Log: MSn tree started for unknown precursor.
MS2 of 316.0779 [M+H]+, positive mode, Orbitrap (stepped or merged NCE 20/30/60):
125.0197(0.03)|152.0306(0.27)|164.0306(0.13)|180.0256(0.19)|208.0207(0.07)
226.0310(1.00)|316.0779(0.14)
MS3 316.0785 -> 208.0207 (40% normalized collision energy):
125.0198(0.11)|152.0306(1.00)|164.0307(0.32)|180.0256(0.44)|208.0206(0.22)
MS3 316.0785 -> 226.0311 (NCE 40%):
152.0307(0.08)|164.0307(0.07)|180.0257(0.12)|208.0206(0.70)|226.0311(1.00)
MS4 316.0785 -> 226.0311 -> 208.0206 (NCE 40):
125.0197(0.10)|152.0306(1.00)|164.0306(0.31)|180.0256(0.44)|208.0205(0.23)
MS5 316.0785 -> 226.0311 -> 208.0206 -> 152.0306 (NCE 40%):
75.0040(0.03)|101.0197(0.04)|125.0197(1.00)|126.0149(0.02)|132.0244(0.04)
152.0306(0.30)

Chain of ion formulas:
C17H12F2NO3+ -(C7H8O)-> C10H4F2NO2+
1. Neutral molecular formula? C17H11F2NO3
2. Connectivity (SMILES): O=c1c(C(=O)c2ccc(OC)cc2)c[nH]c2cc(F)c(F)cc12
